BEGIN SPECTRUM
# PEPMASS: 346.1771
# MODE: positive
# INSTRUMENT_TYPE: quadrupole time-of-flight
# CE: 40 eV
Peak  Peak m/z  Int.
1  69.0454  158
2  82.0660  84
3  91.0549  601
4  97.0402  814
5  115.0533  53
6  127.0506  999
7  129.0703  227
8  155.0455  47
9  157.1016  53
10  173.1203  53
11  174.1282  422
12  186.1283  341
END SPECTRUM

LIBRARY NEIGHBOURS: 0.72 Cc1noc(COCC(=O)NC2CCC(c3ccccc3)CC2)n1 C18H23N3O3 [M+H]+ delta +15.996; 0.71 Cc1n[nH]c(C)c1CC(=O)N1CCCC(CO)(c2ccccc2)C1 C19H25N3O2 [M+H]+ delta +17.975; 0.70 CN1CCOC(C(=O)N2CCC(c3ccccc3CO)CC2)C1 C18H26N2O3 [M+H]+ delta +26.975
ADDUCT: [M+H]+
NEUTRAL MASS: 345.1689
FORMULA: C18H23N3O4
NAME: 1-[3-(hydroxymethyl)-3-phenylpiperidin-1-yl]-2-[(3-methyl-1,2,4-oxadiazol-5-yl)methoxy]ethan-1-one
SMILES: Cc1noc(COCC(=O)N2CCCC(CO)(c3ccccc3)C2)n1
